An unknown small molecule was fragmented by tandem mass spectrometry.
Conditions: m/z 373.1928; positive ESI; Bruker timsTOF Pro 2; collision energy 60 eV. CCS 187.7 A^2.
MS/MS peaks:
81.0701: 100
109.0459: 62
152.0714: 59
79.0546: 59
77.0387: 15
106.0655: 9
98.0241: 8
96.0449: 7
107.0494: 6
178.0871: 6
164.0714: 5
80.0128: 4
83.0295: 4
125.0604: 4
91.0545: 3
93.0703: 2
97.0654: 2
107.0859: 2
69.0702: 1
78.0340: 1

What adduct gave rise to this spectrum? [M+H]+. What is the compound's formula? C21H25FN2O3. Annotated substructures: amide; imide; benzene ring; aryl fluoride. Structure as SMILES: CC(C)CC(C(=O)NCc1ccccc1F)N1C(=O)C2CC=CCC2C1=O. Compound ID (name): 2-(1,3-dioxo-2,3,3a,4,7,7a-hexahydro-1H-isoindol-2-yl)-N-[(2-fluorophenyl)methyl]-4-methylpentanamide.
